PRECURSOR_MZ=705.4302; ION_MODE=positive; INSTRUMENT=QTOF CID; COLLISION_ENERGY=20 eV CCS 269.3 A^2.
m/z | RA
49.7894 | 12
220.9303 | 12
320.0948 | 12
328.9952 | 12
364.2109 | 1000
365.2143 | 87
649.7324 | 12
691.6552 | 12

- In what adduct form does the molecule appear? [2M+Na]+
- What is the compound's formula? C19H27N5O
- The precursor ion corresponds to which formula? C38H54N10NaO2+
- Compute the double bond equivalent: 9
